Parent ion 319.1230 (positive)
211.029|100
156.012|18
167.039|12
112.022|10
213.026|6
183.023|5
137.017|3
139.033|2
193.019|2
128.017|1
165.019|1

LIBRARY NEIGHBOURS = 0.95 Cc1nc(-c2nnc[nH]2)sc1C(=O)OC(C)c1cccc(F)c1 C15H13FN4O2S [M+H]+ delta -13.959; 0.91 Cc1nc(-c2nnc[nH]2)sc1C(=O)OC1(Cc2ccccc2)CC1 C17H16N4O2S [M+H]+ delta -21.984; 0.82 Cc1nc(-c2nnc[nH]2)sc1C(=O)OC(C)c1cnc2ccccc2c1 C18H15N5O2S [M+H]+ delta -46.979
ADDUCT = [M+H]+
NEUTRAL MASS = 318.1150
FORMULA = C15H18N4O2S
FRAGMENTS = 167.039 C6H7N4S+
RDBE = 9
SMILES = C#CCC(OC(=O)c1sc(-c2nnc[nH]2)nc1C)C(C)(C)C
INSTRUMENT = Bruker timsTOF Pro 2
COLLISION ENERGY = 40 eV
CCS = 177.3
